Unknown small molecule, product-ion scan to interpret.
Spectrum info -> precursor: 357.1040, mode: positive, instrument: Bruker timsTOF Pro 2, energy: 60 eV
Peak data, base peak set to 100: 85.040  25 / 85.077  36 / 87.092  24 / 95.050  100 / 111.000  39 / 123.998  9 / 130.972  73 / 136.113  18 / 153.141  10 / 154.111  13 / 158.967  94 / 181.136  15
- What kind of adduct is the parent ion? [M+H]+
- Predicted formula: C16H21ClN2O3S
- Compound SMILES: NC1CCN(C(=O)C2(S(=O)(=O)c3ccc(Cl)cc3)CCCC2)C1
